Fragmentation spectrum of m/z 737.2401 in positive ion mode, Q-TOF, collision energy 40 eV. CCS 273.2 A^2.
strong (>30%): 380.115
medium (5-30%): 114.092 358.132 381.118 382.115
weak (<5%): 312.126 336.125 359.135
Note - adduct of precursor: [2M+Na]+. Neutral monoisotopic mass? 357.1246. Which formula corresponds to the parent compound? C16H23NO6S. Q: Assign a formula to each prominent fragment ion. 380.115 C16H23NNaO6S+; 336.125 C15H23NNaO4S+; 114.092 C6H12NO+. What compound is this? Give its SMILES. COCC1(C(=O)O)CCCN1S(=O)(=O)c1ccc(OC)c(C)c1C. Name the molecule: 1-(4-methoxy-2,3-dimethylbenzenesulfonyl)-2-(methoxymethyl)pyrrolidine-2-carboxylic acid.
